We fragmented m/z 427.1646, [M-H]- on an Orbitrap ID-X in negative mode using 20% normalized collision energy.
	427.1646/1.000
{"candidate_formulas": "C26H27ClF2O (+0.1 ppm), C19H29N2O7P (+1.5 ppm), C21H25ClN6O2 (-2.0 ppm), C14H30ClFN8S2 (+2.7 ppm), C26H24N2O4 (-4.0 ppm); 81 CHNOPSFCl formulas within 5 ppm", "formula": "C21H25ClN6O2", "smiles": "NC1(C(=O)NC(CCO)c2ccc(Cl)cc2)CCN(c2ncnc3[nH]ccc23)CC1", "name": "capivasertib"}
